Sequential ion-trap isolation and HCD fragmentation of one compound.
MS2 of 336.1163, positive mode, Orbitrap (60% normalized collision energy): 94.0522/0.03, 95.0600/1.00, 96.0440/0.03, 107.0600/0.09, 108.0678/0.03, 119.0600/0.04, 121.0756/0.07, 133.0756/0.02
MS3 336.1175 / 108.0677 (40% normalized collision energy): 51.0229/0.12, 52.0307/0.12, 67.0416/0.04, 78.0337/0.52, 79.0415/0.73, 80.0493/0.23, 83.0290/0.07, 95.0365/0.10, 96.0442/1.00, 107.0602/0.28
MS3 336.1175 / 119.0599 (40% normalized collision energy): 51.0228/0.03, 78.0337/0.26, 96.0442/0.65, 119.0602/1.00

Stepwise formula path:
C16H19FN3O2S+, minus C10H11FNO2S gives C6H8N2+
C16H19FN3O2S+, minus C9H12FNO2S gives C7H7N2+
- What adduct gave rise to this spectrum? [M+H]+
- State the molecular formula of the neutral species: C16H18FN3O2S
- Which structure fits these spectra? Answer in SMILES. Cc1cc(S(=O)(=O)N2CCN(c3ccccn3)CC2)ccc1F
- Molecule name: 1-(4-Fluoro-3-methyl-benzenesulfonyl)-4-pyridin-2-yl-piperazine
